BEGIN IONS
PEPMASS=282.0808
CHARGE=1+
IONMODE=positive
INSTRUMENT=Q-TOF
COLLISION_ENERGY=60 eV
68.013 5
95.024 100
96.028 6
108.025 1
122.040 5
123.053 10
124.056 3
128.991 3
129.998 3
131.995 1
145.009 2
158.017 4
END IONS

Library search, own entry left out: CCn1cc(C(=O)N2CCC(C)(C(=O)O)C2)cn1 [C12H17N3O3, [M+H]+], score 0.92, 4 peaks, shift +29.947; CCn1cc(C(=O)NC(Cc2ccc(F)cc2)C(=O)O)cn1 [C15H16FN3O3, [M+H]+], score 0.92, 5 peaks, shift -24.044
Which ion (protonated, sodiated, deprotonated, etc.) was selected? [M+H]+
Neutral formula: C13H13ClFN3O
Which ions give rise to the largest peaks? 158.017 C7H6ClFN+; 122.040 C7H5FN+; 95.024 C4H3N2O+
What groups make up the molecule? amide; benzene ring; pyrazole; aryl fluoride; aryl chloride
Q: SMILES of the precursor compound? CCn1cc(C(=O)N(C)c2ccc(F)c(Cl)c2)cn1
What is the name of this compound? N-(3-chloro-4-fluorophenyl)-1-ethyl-N-methyl-1H-pyrazole-4-carboxamide
